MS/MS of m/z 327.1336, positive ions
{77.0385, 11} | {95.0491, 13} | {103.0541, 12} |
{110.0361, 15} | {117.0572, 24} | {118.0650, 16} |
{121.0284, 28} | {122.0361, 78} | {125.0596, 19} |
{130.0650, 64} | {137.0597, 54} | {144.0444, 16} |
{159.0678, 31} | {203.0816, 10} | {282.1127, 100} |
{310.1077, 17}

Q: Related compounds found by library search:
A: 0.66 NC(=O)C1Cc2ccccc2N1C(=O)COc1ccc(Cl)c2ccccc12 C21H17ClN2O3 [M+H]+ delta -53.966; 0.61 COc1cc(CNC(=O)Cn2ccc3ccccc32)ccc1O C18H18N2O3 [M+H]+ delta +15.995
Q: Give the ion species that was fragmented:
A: [M+H]+
Q: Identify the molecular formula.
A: C18H18N2O4
Q: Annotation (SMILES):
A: COc1ccccc1OCC(=O)N1c2ccccc2CC1C(N)=O
Q: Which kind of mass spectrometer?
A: Orbitrap ID-X, MSn scans merged into one pseudo-MS2
Q: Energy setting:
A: stepped or merged NCE 15/20/40/60
